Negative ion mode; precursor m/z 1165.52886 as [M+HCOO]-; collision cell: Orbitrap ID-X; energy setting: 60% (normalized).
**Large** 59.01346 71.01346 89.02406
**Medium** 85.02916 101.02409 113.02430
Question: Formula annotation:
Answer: C53H84O25
Question: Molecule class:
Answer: Terpene glycosides
Question: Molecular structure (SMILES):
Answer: CC1(C)CCC2(C(=O)OC3OC(COC4OC(CO)C(O)C(O)C4O)C(O)C(OC4OC(CO)C(O)C(O)C4O)C3O)C(O)CC3(C)C(=CCC4C5(C)CCC(OC6OCC(O)C(O)C6O)C(C)(C(=O)O)C5CCC43C)C2C1
Question: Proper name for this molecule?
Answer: Saponarioside G
Question: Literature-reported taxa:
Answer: Saponaria officinalis
